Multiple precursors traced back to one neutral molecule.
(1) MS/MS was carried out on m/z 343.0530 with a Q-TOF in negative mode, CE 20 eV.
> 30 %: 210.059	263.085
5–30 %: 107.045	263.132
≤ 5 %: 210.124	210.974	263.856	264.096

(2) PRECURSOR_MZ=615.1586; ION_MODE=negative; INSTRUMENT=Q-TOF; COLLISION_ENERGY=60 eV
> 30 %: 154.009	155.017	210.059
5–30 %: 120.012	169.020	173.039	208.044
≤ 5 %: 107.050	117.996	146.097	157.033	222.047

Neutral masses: 308.0836 from 343.0530 as [M+Cl]-; 308.0829 from 615.1586 as [2M-H]-.
1. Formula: C14H16N2O4S
2. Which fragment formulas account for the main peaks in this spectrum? from the [2M-H]- precursor, 210.059 C10H12NO2S-, 208.044 C10H10NO2S-, 173.039 C6H9N2O2S-, 155.017 C7H7O2S-, 120.012 C3H6NO2S-
3. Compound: 2-{3-[(2-cyanoethyl)(prop-2-en-1-yl)sulfamoyl]phenyl}acetic acid
4. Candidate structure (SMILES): O=S(=O)(c1cccc(CC(=O)O)c1)N(CC=C)CCC#N
